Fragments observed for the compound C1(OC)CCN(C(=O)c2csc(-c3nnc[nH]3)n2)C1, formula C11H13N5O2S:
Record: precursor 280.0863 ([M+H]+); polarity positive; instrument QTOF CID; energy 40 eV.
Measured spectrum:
ABUNDANT (>30%): 179.0027 [C6H3N4OS+]
LESS ABUNDANT (5-30%): 123.9971; 151.0069 [C5H3N4S+]; 197.0133
